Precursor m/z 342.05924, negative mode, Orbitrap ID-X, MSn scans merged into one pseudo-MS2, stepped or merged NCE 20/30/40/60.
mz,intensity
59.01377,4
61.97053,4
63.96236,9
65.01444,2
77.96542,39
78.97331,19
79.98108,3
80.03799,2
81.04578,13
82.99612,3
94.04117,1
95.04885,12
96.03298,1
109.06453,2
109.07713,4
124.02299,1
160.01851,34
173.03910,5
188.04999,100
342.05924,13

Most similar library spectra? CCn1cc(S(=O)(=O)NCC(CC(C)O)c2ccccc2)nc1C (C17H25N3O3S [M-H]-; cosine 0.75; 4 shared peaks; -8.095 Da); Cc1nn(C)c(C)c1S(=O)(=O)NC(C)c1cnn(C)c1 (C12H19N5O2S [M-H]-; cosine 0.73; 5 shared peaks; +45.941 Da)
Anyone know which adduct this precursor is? [M-H]-
Give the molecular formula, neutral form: C13H17N3O4S2
Index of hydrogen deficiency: 7
Structure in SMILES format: CCn1cc(S(=O)(=O)NC(CC(=O)O)c2ccsc2)nc1C
